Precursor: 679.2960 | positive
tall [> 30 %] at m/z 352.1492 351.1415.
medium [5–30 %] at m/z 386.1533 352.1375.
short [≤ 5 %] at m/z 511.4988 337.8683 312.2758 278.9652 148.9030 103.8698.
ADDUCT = [2M+Na]+
NEUTRAL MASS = 328.1535
FORMULA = C17H20N4O3
INSTRUMENT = Bruker timsTOF Pro 2
COLLISION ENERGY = 60 eV
CCS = 255.9
